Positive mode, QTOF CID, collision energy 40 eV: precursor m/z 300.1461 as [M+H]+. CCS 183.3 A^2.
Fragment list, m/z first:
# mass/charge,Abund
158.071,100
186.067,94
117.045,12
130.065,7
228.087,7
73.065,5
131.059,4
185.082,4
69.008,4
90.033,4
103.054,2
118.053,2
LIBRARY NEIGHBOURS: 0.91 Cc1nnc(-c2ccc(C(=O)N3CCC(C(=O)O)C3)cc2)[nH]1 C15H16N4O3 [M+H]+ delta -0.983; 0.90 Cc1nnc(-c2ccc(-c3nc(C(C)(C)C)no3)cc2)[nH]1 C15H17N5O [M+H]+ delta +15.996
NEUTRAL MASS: 299.1382
FORMULA: C15H17N5O2
FRAGMENTS: 228.087 C11H10N5O+; 158.071 C9H8N3+; 117.045 C7H5N2+; 73.065 C4H9O+; 69.008 C2HN2O+
GROUPS: methoxy; benzene ring
SMILES: C(C)(C)(OC)c1noc(-c2ccc(-c3nnc(C)[nH]3)cc2)n1
NAME: 3-(2-methoxypropan-2-yl)-5-[4-(5-methyl-4H-1,2,4-triazol-3-yl)phenyl]-1,2,4-oxadiazole
